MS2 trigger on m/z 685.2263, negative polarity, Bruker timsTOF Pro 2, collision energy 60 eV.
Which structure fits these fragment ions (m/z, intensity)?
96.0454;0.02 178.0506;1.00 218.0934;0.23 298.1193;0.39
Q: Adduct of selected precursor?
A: [2M-H]-
Q: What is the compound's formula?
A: C17H17N3O5
Q: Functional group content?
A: carboxylic acid, amide, lactam, pyridine, furan
Q: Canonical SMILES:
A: C1(=O)CC(C(=O)NCc2ccc(C(=O)O)o2)CN1Cc1ccccn1
Q: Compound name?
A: 5-[({5-oxo-1-[(pyridin-2-yl)methyl]pyrrolidin-3-yl}formamido)methyl]furan-2-carboxylic acid
